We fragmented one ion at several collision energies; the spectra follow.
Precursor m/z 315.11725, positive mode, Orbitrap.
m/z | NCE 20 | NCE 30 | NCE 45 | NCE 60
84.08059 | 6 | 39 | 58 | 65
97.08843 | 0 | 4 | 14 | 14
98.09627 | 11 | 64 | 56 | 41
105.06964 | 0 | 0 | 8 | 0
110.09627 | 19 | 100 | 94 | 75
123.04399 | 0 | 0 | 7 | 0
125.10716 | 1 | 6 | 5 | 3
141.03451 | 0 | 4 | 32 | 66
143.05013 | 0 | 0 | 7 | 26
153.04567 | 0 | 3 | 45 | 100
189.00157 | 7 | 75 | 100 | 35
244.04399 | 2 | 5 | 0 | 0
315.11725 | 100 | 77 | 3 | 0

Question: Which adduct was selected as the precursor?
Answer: [M+H]+
Question: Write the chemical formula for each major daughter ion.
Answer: 189.00157 C7H6FO3S+, 110.09627 C7H12N+, 98.09627 C6H12N+, 97.08843 C6H11N+, 84.08059 C5H10N+
Question: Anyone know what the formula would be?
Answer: C14H19FN2O3S
Question: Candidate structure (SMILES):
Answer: COc1ccc(S(=O)(=O)N2CC(N3CCCC3)C2)cc1F
